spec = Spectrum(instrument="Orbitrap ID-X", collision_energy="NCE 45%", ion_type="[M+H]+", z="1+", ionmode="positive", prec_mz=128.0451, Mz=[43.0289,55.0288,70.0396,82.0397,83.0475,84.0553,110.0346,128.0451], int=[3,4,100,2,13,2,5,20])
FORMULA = C4H5N3O2
SMILES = n1cn(CC(=O)O)cn1
